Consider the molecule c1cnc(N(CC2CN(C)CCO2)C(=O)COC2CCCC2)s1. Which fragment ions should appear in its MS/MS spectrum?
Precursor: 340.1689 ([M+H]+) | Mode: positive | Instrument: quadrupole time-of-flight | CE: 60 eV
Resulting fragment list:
69.070; 20 (C5H9+) / 70.065; 23 (C4H8N+) / 72.081; 36 (C4H10N+) / 86.006; 44 (C3H4NS+) / 88.076; 30 (C4H10NO+)
111.002; 31 (C4H3N2S+) / 112.076; 79 (C6H10NO+) / 113.017; 80 (C4H5N2S+) / 114.092; 68 (C6H12NO+) / 127.033; 21 (C5H7N2S+)
139.033; 100 (C6H7N2S+) / 157.044; 86 (C6H9N2OS+)
Collision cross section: 176.1
